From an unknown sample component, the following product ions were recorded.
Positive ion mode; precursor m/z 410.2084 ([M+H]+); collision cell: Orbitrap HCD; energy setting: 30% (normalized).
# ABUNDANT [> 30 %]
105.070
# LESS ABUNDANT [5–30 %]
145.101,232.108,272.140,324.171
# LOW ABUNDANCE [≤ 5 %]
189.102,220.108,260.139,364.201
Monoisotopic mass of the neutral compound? 409.2002. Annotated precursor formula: C23H28N3O4+. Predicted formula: C23H27N3O4. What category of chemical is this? Phenoxyacetic acid derivatives. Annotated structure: Cc1ccc(Cn2nc(CCCc3ccc(OC(C)(C)C(=O)O)cc3)[nH]c2=O)cc1.
